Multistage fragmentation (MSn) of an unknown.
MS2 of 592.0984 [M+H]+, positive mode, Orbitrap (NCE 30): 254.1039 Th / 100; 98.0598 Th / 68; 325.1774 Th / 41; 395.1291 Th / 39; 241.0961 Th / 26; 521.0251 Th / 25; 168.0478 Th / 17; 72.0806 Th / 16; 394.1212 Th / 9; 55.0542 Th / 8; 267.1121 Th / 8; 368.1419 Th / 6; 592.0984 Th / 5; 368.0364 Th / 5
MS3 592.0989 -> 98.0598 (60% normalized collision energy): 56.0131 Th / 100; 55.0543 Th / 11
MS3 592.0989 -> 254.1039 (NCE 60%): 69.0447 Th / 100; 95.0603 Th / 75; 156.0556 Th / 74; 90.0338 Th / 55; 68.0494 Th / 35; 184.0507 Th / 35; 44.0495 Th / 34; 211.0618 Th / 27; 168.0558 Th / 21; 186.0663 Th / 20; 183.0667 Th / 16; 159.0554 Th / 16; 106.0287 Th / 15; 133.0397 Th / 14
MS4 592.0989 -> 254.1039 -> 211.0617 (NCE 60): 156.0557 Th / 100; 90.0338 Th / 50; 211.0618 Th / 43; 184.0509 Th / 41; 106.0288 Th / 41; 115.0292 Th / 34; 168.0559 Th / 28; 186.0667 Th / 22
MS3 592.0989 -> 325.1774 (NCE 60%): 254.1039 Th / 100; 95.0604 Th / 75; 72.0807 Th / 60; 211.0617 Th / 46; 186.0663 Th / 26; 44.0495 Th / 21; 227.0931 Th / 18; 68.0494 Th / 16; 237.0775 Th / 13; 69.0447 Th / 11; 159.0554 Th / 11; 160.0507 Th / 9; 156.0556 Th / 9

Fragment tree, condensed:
C23H27IN7O2S+ -(C18H19IN6OS)-> C5H8NO+
C23H27IN7O2S+ -(C6H6INOS)-> C17H21N6O+
formula: C23H26IN7O2S
smiles: O=C(NCCCNc1nc(Nc2cccc(NC(=O)N3CCCC3)c2)ncc1I)c1cccs1
